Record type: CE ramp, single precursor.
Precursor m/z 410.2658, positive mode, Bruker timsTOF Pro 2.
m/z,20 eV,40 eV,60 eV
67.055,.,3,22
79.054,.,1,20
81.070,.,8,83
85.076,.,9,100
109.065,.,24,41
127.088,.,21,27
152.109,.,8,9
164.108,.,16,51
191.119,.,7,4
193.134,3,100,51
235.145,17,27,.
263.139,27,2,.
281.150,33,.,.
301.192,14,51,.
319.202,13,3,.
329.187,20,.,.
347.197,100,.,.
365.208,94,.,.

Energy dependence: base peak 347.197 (C19H27N2O4+) at low CE -> 85.076 (C4H9N2+) at high CE.
Which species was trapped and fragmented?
[M+H]+
Fragment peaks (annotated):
365.208 C19H29N2O5+; 347.197 C19H27N2O4+; 329.187 C19H25N2O3+; 319.202 C18H27N2O3+; 301.192 C18H25N2O2+; 281.150 C14H21N2O4+; 263.139 C14H19N2O3+; 235.145 C13H19N2O2+
Based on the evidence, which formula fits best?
C21H35N3O5
Compound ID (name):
1,4-bis[2-(1-hydroxycyclopentyl)acetyl]-N,N-dimethylpiperazine-2-carboxamide
Write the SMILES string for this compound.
CN(C)C(=O)C1CN(C(=O)CC2(O)CCCC2)CCN1C(=O)CC1(O)CCCC1
